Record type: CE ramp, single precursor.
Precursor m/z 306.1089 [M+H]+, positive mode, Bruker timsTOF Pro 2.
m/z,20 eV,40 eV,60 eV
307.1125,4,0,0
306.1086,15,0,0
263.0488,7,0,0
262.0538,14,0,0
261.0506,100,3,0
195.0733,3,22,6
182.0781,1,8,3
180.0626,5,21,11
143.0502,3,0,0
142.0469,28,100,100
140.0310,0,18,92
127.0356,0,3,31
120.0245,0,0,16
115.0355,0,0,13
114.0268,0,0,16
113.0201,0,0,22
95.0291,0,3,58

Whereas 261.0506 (C10H11F2N2O2S+) is the most intense fragment under gentle conditions, 142.0469 (C7H6F2N+) prevails under harsh ones.
Fragments	261.0506 C10H11F2N2O2S+, 195.0733 C10H9F2N2+, 180.0626 C10H8F2N+, 142.0469 C7H6F2N+, 140.0310 C7H4F2N+, 127.0356 C7H5F2+, 120.0245 C7H3FN+, 115.0355 C6H5F2+
Formula	C12H17F2N3O2S
Smiles	CN(C)S(=O)(=O)NC1CCN(c2ccc(F)cc2F)C1
Name	{[1-(2,4-difluorophenyl)pyrrolidin-3-yl]sulfamoyl}dimethylamine
